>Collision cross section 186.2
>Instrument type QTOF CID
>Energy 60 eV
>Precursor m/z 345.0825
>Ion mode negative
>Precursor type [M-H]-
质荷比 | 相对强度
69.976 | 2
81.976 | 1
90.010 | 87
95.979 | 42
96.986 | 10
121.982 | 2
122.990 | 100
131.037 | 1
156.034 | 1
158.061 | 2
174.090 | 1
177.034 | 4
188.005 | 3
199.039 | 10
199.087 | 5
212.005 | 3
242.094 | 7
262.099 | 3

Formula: C16H15FN4O2S
Groups: amide, nitrile, benzene ring, thiazole, aryl fluoride
Smiles: CC(C)CC(=O)Nc1ccc(C(=O)Nc2ncc(C#N)s2)cc1F
